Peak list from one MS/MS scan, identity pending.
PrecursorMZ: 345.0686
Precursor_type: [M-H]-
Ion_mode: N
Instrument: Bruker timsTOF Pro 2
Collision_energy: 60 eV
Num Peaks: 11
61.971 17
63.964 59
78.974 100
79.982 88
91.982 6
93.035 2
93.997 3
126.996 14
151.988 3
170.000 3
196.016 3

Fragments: 170.000 C7H5ClNO2-; 126.996 C6H4ClO-; 93.997 CH4NO2S-; 91.982 CH2NO2S-; 79.982 H2NO2S-; 78.974 HNO2S-; 63.964 O2S-; 61.971 NOS-
Formula: C14H19ClN2O4S
Groups: amide; methoxy; sulfonamide; benzene ring; piperidine; aryl chloride
Smiles: COc1ccc(Cl)cc1C(=O)N1CCCC(CS(N)(=O)=O)C1
